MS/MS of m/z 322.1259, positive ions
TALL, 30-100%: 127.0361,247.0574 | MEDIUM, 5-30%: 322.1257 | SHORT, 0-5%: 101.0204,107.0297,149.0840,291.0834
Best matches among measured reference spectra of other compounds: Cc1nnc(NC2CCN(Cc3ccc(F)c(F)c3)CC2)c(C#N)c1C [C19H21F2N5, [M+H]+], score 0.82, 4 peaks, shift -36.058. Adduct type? [M+H]+. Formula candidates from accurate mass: C7H18F3N7O2S (-2.7 ppm), C8H19F3N5O3P (+2.7 ppm), C17H17F2NO3 (+3.0 ppm), C11H20ClN5O4 (-5.5 ppm), C16H19NO6 (-8.1 ppm); 46 CHNOPSFCl formulas within 10 ppm. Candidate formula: C17H17F2NO3. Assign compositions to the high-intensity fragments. 247.0574 C14H9F2O2+; 127.0361 C7H5F2+. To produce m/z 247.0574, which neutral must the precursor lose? C3H9NO. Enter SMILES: C(CO)N(C)C(=O)c1ccc(OCc2ccc(F)c(F)c2)cc1. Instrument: Bruker timsTOF Pro 2. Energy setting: 20/40/60 eV combined. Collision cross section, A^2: 180.7.
